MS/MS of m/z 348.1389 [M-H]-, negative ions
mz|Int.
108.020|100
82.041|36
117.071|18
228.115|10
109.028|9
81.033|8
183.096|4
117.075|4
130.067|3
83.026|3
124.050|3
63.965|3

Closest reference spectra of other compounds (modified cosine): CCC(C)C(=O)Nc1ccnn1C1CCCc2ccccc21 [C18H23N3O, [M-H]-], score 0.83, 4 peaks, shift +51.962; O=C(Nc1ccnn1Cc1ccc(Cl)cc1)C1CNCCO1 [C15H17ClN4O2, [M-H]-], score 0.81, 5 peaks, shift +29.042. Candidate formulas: C17H23N3O3S (+0.5 ppm), C12H26F2NO6P (-1.2 ppm), C12H24ClN7OS (+2.9 ppm), C19H21F2NO3 (-7.9 ppm); 60 CHNOPSFCl formulas within 10 ppm. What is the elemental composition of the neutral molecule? C17H23N3O3S. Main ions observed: 117.071 C9H9-; 108.020 C4H2N3O-; 82.041 C3H4N3-. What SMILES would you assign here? CCS(=O)(=O)CCn1cc(NC(=O)CCc2ccc(C)cc2)cn1. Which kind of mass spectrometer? Bruker timsTOF Pro 2. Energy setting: 60 eV. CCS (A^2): 190.0.
